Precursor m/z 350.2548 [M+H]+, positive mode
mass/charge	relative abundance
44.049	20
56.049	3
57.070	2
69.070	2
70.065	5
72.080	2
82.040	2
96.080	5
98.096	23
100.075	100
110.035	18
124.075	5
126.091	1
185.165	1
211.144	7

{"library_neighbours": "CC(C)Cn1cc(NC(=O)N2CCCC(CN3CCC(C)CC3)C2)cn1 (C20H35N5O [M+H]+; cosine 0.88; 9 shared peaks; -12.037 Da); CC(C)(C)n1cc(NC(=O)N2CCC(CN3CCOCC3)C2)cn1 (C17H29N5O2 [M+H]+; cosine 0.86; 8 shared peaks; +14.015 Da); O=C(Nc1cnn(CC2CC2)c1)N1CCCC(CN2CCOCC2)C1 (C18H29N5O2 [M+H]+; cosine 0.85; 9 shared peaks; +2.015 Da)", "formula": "C18H31N5O2", "diagnostic_ions": "100.075 = methylene-morpholinium", "name": "(3S)-N-(1-tert-butyl-1H-pyrazol-4-yl)-3-[(morpholin-4-yl)methyl]piperidine-1-carboxamide", "smiles": "CC(C)(C)n1cc(NC(=O)N2CCCC(CN3CCOCC3)C2)cn1", "instrument": "Orbitrap ID-X", "collision_energy": "NCE 60%"}
